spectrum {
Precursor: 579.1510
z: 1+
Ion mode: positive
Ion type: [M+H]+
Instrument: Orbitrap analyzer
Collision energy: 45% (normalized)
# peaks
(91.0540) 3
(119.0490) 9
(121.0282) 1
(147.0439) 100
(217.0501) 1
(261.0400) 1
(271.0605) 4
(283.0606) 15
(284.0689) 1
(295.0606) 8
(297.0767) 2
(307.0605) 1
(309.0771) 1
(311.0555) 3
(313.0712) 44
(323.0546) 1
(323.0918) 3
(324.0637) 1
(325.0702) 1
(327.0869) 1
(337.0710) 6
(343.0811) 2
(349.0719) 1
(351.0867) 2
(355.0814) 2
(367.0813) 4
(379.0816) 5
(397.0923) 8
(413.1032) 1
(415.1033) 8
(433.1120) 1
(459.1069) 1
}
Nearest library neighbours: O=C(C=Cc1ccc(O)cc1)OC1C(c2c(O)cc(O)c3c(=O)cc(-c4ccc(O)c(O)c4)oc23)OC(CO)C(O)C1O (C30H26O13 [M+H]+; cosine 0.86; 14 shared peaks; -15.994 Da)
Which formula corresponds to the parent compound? C30H26O12
Identify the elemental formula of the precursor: C30H27O12+
Informative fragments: 147.0439 = coumaroyl acylium
Which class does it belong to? Flavonoids
Give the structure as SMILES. C1(OC(=O)C=Cc2ccc(O)cc2)C(c2c(O)cc(O)c3c(=O)cc(-c4ccc(O)cc4)oc23)OC(CO)C(O)C1O
Name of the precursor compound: Vitexin 2''-O-p-coumarate
